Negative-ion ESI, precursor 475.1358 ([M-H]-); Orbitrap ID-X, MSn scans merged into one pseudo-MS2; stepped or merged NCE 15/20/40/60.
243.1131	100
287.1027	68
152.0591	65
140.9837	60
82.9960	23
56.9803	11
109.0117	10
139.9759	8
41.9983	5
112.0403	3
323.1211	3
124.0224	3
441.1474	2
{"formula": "C23H28N2O5S2", "fragments": "287.1027 C15H15N2O4-; 243.1131 C14H15N2O2-; 140.9837 C6H5S2-; 82.9960 C4H3S-; 56.9803 C2HS-", "diagnostic_ions": "41.9983 = cyanate", "class": "Organic acids and derivatives > Carboxylic acids and derivatives > Amino acids, peptides, and analogues", "groups": "carboxylic acid; ester; lactam; secondary amine; thioether; benzene ring; thiophene", "smiles": "C(C(=O)O)N1CC(c2cccs2)SCC(NC(CCc2ccccc2)C(=O)OCC)C1=O", "name": "Temocapril"}
